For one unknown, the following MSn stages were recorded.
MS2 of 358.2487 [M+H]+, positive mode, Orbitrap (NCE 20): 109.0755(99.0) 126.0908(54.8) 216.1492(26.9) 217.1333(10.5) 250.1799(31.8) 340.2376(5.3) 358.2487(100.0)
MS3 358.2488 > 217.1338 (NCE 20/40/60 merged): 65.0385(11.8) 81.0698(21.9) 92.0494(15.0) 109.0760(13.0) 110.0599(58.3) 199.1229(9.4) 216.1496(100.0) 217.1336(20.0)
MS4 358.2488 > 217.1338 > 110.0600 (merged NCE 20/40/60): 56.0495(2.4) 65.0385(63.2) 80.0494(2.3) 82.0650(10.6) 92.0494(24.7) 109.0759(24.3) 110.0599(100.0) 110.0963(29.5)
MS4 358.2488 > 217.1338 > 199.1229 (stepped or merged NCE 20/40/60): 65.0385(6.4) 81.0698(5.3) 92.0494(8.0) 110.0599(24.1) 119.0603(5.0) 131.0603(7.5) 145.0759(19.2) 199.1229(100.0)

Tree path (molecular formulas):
C21H32N3O2+ -(C8H15NO)-> C13H17N2O+ -(C7H9N)-> C6H8NO+
C21H32N3O2+ -(C8H15NO)-> C13H17N2O+ -(H2O)-> C13H15N2+
Provide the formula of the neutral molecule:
C21H31N3O2
Compound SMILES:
O=C(CC1CCCCC1)NC1CCC(C(=O)NCc2ccccn2)CC1
